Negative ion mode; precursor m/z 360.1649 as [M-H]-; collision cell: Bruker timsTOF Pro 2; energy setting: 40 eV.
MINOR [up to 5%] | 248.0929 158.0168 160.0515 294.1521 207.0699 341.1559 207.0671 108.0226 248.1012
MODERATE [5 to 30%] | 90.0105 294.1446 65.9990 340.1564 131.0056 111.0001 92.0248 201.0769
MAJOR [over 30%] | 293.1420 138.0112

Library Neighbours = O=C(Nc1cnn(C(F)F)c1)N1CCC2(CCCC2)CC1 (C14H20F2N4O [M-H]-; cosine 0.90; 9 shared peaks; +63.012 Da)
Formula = C18H21F2N5O
Precursor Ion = C18H20F2N5O-
Fragments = 340.1564 C18H19FN5O-, 293.1420 C17H17N4O-, 201.0769 C10H9N4O-, 138.0112 C5HFN3O-, 92.0248 C4H2N3-, 65.9990 C3NO-
Rdbe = 10
Groups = tertiary amine; urea; benzene ring; pyrrolidine; pyrazole
Smiles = O=C(Nc1cnn(C(F)F)c1)N1CC2CN(Cc3ccccc3)CC2C1
